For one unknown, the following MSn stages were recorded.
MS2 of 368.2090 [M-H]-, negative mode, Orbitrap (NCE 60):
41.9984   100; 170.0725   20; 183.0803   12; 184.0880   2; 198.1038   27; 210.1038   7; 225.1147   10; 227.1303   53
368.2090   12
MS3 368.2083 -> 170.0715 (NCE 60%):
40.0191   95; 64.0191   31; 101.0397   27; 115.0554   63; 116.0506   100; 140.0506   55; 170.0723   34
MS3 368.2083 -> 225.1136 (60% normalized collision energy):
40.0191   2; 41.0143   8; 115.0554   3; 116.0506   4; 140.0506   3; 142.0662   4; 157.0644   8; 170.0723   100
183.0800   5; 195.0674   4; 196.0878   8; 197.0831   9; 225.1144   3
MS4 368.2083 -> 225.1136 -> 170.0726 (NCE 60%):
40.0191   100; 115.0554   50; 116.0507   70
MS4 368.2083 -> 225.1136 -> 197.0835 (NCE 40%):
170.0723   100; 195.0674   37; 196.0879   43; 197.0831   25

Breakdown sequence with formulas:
C20H26N5O2- -(C10H18N2O2)-> C10H8N3-
C20H26N5O2- -(C7H13NO2)-> C13H13N4- -(C3H5N)-> C10H8N3-
C20H26N5O2- -(C7H13NO2)-> C13H13N4- -(C2H4)-> C11H9N4-
Q: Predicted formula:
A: C20H27N5O2
Q: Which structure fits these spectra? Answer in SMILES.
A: CN(C(=O)N1CCC(c2nc(-c3ccccc3)n[nH]2)CC1)C1CCOCC1
